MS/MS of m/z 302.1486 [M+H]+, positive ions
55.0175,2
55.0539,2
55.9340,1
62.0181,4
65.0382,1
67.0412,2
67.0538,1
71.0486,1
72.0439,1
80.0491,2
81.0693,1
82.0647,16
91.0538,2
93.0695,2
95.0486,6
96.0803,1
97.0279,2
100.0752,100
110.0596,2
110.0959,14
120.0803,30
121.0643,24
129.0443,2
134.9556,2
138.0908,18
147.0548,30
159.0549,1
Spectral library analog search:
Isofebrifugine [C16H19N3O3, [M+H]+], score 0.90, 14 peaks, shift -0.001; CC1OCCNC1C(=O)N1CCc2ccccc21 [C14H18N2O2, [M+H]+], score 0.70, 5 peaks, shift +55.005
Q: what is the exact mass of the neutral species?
301.1426
Empirical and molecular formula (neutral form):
C16H19N3O3
Identify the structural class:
Organoheterocyclic compounds / Diazanaphthalenes
Pathway/superclass/class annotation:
Alkaloids; Anthranilic acid alkaloids
Exam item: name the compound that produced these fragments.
Febrifugine
Which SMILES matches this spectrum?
O=C(CC1NCCCC1O)Cn1cnc2ccccc2c1=O
Genus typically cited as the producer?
Hydrangea
Instrument:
Orbitrap ID-X
Collision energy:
NCE 60%
